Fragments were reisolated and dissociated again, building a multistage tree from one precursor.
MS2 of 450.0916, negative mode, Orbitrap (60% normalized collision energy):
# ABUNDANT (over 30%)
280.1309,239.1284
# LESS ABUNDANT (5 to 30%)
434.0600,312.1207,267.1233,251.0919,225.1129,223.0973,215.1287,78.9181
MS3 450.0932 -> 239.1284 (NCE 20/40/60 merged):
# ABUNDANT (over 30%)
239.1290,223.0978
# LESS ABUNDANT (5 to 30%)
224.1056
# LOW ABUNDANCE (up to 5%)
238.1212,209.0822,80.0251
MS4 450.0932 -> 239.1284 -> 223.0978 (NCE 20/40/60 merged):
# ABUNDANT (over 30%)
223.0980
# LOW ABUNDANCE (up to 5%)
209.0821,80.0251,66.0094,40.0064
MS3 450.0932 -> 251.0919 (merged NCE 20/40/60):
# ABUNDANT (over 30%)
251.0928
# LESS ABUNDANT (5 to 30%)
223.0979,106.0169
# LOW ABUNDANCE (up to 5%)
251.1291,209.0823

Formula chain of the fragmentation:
C22H21BrN5O- -(C8H6BrNO)-> C14H15N4- -(CH4)-> C13H11N4-
C22H21BrN5O- -(C8H10BrN)-> C14H11N4O-
1. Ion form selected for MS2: [M-H]-
2. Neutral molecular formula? C22H22BrN5O
3. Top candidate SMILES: CC(C)(C)c1ccc(-c2nc3nc(CNc4ccc(Br)cc4)cc(=O)n3[nH]2)cc1
4. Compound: 5-{[(4-BROMOPHENYL)AMINO]METHYL}-2-(4-TERT-BUTYLPHENYL)-4H,7H-[1,2,4]TRIAZOLO[1,5-A]PYRIMIDIN-7-ONE
